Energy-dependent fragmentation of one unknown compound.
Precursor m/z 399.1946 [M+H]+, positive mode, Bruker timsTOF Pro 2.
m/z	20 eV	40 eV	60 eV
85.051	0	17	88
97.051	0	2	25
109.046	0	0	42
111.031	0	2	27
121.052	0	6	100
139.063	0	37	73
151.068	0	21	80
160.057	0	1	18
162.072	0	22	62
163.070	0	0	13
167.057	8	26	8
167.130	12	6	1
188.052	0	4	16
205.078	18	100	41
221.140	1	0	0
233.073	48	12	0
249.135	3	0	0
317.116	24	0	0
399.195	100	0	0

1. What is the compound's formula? C20H23FN6O2
2. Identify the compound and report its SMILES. Cc1ccc(-c2noc(CCC(=O)Nc3ncn(C4CCCCC4)n3)n2)cc1F
